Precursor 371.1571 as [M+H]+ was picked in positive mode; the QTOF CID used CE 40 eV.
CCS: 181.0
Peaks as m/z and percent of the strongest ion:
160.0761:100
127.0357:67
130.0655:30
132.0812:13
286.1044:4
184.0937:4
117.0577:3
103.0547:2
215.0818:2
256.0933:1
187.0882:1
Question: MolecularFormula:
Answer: C21H20F2N2O2
Question: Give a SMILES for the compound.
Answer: c1ccc(OC)c2c(CC(=O)N(Cc3ccc(F)cc3F)C3CC3)c[nH]c12
